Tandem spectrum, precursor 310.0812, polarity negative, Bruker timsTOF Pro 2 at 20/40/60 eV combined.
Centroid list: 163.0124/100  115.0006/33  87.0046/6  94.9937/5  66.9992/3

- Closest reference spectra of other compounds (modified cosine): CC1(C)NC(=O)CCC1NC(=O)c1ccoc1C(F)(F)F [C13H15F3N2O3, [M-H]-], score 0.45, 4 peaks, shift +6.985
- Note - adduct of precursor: [M-H]-
- Candidate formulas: C14H12F3N3O2 (+1.0 ppm), C11H22ClN3OS2 (-2.6 ppm), C10H19FN3O3PS (+5.1 ppm), C13H20Cl2FNO2 (+9.5 ppm); 53 CHNOPSFCl formulas within 10 ppm
- What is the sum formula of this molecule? C14H12F3N3O2
- Which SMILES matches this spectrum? O=C(CCn1nc(C(F)(F)F)ccc1=O)Nc1ccccc1
- Compound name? 3-[6-oxo-3-(trifluoromethyl)-1,6-dihydropyridazin-1-yl]-N-phenylpropanamide
